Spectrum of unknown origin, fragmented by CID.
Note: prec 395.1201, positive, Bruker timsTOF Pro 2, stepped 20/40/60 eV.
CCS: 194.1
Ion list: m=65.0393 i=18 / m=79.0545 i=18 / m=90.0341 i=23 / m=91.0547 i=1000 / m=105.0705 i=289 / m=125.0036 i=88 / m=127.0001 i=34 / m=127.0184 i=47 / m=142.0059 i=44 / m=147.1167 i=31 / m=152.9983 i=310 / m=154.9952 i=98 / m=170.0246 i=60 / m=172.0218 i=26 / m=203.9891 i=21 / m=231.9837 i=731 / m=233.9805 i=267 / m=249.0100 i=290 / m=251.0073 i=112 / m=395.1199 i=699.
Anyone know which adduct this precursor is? [M+H]+
State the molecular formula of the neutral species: C19H23ClN2O3S
State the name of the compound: 4-chloro-3-methanesulfonamido-N-(3-methyl-2-phenylbutyl)benzamide
Top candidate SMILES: C(CNC(=O)c1ccc(Cl)c(NS(C)(=O)=O)c1)(c1ccccc1)C(C)C
